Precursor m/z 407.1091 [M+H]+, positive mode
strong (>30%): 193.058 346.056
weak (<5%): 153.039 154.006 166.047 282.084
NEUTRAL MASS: 406.1008
CANDIDATE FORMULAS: C17H22ClF2N2O3P (-1.6 ppm), C19H17ClF2N4O2 (+2.5 ppm), C19H26Cl2FO2P (-3.3 ppm), C12H21F6O6P (+9.4 ppm), C18H22F3O3PS (+9.6 ppm); 212 CHNOPSFCl formulas within 10 ppm
FORMULA: C19H17ClF2N4O2
FRAGMENTS: 346.056 C17H11ClF2N3O+
SMILES: O=C(NCCO)c1ccc(NCc2ccn(-c3ccc(F)cc3F)n2)cc1Cl
INSTRUMENT: Bruker timsTOF Pro 2
COLLISION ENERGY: 40 eV
CCS: 201.6
